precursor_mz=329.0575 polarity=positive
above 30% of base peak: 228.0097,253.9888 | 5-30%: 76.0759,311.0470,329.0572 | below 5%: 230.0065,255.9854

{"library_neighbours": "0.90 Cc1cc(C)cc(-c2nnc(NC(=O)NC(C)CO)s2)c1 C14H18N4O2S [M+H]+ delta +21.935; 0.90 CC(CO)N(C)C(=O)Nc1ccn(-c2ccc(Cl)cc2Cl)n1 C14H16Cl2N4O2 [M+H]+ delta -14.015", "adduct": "[M+H]+", "formula": "C13H14Cl2N4O2", "precursor_ion": "C13H15Cl2N4O2+", "fragments": "311.0470 C13H13Cl2N4O+; 253.9888 C10H6Cl2N3O+; 228.0097 C9H8Cl2N3+; 76.0759 C3H10NO+", "rdbe": "8", "smiles": "O=C(NCCCO)Nc1ccn(-c2ccc(Cl)cc2Cl)n1", "instrument": "Bruker timsTOF Pro 2", "collision_energy": "20 eV", "ccs": "175.3"}
